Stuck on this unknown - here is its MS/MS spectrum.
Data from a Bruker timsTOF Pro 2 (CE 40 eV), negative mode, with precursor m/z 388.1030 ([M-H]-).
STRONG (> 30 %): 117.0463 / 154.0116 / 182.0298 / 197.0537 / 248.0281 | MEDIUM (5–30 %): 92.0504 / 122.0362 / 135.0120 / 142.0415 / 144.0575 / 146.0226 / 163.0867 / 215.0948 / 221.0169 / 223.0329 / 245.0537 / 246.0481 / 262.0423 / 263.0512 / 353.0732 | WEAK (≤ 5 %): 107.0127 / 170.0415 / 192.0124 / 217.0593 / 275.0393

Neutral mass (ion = [M-H]-): 388.1030 + 1.0073 = 389.1103 Da.
Accurate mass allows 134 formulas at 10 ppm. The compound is C18H14F3N5O2 (+0.8 ppm, 13 rings plus double bonds).
Formulas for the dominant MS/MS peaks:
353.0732 C17H9F2N5O2-, loss of CH4F
275.0393 C12H5F2N4O2-, loss of C6H8FN
223.0329 C10H5F2N2O2-, loss of C8H8FN3
217.0593 C9H8F3N2O-, loss of C9H5N3O
197.0537 C9H7F2N2O-, loss of C9H6FN3O
146.0226 C6H3F3N-, loss of C12H10N4O2
142.0415 C8H4N3-, loss of C10H9F3N2O2
122.0362 C5H4N3O-, loss of C13H9F3N2O
Explained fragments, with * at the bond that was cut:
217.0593 *N(C)CC(=O)Nc1ccc(F)c(F)c1F
146.0226 *Nc1ccc(F)c(F)c1F
142.0415 *c1cnn(-c2ccccc2)n1
All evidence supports C18H14F3N5O2 with the connectivity CN(CC(=O)Nc1ccc(F)c(F)c1F)C(=O)c1cnn(-c2ccccc2)n1.
